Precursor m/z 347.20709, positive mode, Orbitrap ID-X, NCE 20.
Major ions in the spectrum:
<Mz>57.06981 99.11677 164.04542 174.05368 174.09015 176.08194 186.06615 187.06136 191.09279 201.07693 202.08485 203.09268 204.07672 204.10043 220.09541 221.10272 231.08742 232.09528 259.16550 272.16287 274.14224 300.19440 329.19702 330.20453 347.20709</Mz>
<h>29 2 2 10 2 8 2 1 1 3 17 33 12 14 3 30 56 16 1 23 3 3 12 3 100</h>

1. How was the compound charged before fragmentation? [M+H]+
2. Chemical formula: C18H26N4O3
3. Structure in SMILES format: CCCCC(CC)C(=O)Nc1ccc(N2CCOCC2)c2nonc12
